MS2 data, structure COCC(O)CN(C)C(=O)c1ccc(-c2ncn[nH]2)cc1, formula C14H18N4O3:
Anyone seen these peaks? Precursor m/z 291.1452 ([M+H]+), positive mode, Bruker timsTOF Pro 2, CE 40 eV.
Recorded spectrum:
mz[90.035]=43
mz[117.045]=122
mz[144.056]=777
mz[172.051]=999
Ion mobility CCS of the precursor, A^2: 168.9
